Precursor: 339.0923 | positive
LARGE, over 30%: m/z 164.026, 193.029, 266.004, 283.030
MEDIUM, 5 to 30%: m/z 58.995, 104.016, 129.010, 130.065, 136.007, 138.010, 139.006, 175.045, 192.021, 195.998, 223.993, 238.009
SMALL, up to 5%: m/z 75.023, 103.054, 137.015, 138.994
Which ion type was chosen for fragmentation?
[M+H]+
Formulas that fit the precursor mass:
C13H23Cl2F3S (+0.2 ppm), C8H14F4N4O6 (+0.2 ppm), C16H19ClN2O2S (-1.6 ppm), C7H18ClF2N6O3P (+4.6 ppm); 53 CHNOPSFCl formulas within 5 ppm
State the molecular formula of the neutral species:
C16H19ClN2O2S
Resolved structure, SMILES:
n1oc(CSCC(=O)NC(C)(C)C)cc1-c1ccc(Cl)cc1
Which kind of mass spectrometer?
Orbitrap ID-X, MSn scans merged into one pseudo-MS2
Which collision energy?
stepped or merged NCE 15/20/40/60
